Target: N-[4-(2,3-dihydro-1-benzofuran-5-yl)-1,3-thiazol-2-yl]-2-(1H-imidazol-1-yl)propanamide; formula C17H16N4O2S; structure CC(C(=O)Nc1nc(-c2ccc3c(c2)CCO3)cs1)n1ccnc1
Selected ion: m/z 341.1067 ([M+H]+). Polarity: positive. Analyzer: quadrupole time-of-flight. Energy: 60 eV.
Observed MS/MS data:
69.0447 13 C3H5N2+
95.0605 14 C5H7N2+
105.0701 19 C8H9+
115.0545 43
131.0494 11
133.0652 50
134.0190 45
144.0575 100
146.0610 10
147.0265 19
149.0424 42
159.0679 15
163.0212 12
175.0215 21
176.0295 39
177.0373 70
192.0482 25
218.0603 11
219.0589 15 C11H11N2OS+
245.0748 67 C13H13N2OS+
Collision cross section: 189.0
